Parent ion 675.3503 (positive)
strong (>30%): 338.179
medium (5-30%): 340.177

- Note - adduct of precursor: [2M+H]+
- Chemical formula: C18H27NO3S
- What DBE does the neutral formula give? 6
- Instrument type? Bruker timsTOF Pro 2
- Collision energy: 20 eV
- Collision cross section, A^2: 272.4
